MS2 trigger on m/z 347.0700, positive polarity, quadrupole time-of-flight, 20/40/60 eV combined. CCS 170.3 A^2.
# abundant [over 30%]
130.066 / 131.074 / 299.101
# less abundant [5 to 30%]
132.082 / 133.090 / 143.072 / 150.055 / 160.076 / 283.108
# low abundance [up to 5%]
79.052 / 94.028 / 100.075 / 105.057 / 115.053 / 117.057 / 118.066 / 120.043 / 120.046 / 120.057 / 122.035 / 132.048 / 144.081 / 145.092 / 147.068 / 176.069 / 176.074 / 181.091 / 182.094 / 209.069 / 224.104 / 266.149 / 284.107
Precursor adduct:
[M+H-NH3]+
Which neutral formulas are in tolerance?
C16H17N3O5S (+1.0 ppm), C16H15ClFN5O2 (-1.5 ppm), C13H16ClF2N5O3 (-4.7 ppm), C9H17F3N5O5P (-7.3 ppm); 108 CHNOPSFCl formulas within 10 ppm
Anyone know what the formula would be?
C16H17N3O5S
Interpreted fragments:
283.108 C16H15N2O3+; 160.076 C10H10NO+; 132.082 C9H10N+; 131.074 C9H9N+; 130.066 C9H8N+
IHD?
10
Canonical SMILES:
NS(=O)(=O)c1ccc2c(c1)CCN2CCOc1ccccc1[N+](=O)[O-]
